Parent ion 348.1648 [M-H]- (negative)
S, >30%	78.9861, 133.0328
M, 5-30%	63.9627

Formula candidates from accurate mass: C19H27NO3S (+2.6 ppm), C18H30Cl2FN (-5.3 ppm), C13H28N5O2PS (+5.6 ppm); 38 CHNOPSFCl formulas within 10 ppm. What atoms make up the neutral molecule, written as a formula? C19H27NO3S. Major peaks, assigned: 133.0328 C5H9O2S-; 78.9861 CH3O2S-; 63.9627 O2S-. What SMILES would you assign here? Cc1ccc(C2(CNC(=O)C3(S(C)(=O)=O)CCC3)CCC2)cc1C. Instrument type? Bruker timsTOF Pro 2. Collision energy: stepped 20/40 eV. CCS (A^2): 188.5.
